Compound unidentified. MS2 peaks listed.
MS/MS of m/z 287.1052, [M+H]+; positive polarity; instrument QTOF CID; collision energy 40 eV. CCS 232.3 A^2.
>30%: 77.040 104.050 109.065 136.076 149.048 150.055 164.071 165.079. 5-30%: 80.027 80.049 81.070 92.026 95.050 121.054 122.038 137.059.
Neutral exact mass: 286.0987. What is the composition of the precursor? C12H19N2O4S+. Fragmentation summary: 165.079 C9H11NO2+, 164.071 C9H10NO2+, 150.055 C8H8NO2+, 149.048 C8H7NO2+, 136.076 C8H10NO+, 109.065 C7H9O+, 104.050 C7H6N+, 77.040 C6H5+. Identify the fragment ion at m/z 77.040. C6H5+. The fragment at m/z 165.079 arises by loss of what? C3H8NO2S. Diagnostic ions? 77.040 = phenyl. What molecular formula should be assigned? C12H18N2O4S. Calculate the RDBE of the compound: 5. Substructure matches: methoxy, aniline nitrogen, sulfonamide, benzene ring. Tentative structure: COc1ccc2c(c1)N(S(=O)(=O)N(C)CC)CCO2.
